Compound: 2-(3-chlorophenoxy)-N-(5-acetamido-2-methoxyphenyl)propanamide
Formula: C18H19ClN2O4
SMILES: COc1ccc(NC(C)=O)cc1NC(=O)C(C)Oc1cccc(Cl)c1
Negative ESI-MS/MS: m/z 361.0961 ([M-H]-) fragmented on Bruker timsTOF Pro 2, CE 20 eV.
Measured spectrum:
126.9954 [73] = C6H4ClO- | 164.0590 [4] = C8H8N2O2- | 179.0821 [5] = C9H11N2O2- | 180.0670 [17] | 181.0059 [2] = C9H6ClO2- | 218.0695 [4] = C11H10N2O3- | 233.0935 [16] = C12H13N2O3- | 234.0769 [2] = C12H12NO4- |
274.0524 [10] | 289.0759 [100] = C15H14ClN2O2- | 301.0739 [3] = C16H14ClN2O2- | 329.0709 [2] = C17H14ClN2O3- | 361.0970 [86] = C18H18ClN2O4-
CCS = 188.5
